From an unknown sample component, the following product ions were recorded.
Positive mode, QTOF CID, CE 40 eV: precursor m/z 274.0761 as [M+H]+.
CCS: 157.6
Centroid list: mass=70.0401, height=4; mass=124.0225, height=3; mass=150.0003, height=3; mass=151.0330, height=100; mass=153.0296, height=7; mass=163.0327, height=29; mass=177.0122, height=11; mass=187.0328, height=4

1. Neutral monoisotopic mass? 273.0684
2. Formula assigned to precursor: C12H12N5OS+
3. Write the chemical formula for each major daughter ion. 187.0328 C10H7N2S+, 177.0122 C8H5N2OS+, 163.0327 C8H7N2S+, 151.0330 C7H7N2S+, 70.0401 C2H4N3+
4. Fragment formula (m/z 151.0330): C7H7N2S+
5. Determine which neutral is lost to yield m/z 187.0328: C2H5N3O
6. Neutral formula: C12H11N5OS
7. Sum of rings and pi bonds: 10
8. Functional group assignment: amide; benzene ring; thiazole
9. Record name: N-(1,3-benzothiazol-2-yl)-3-(1H-1,2,4-triazol-1-yl)propanamide
10. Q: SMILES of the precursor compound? c1ccc2nc(NC(=O)CCn3cncn3)sc2c1
